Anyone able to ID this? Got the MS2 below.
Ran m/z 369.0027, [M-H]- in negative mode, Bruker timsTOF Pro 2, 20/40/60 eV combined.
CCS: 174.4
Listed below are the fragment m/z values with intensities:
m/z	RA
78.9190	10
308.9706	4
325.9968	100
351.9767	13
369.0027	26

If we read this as [M-H]-, the neutral should be 369.0027 + 1.0073 = 370.0100 Da.
The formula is C13H15BrN4O2S (+0.2 ppm, RDBE 8).
Can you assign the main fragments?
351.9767 C13H11BrN3O2S-, loss of ammonia (H3N)
325.9968 C12H13BrN3OS-, loss of isocyanic acid (CHNO)
308.9706 C12H10BrN2OS-, loss of CH4N2O
78.9190 Br-, loss of C13H14N4O2S; bromide
Fragment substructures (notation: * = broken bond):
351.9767 *C(=O)NC1CCN(C(=O)c2cc3cc(Br)sc3[nH]2)CC1
325.9968 *NC1CCN(C(=O)c2cc3cc(Br)sc3[nH]2)CC1
308.9706 *C1CCN(C(=O)c2cc3cc(Br)sc3[nH]2)CC1
The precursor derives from (1-{2-bromo-6H-thieno[2,3-b]pyrrole-5-carbonyl}piperidin-4-yl)urea (C13H15BrN4O2S), SMILES NC(=O)NC1CCN(C(=O)c2cc3cc(Br)sc3[nH]2)CC1.
